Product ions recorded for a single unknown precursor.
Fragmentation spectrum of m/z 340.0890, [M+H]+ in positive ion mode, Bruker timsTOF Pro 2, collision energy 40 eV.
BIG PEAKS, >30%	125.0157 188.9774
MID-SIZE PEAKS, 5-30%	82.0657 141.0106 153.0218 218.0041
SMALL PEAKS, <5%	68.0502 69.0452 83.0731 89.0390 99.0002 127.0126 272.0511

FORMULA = C15H18ClN3O2S
SMILES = Cc1cccc(Cl)c1S(=O)(=O)N1CCC(n2ccnc2)CC1
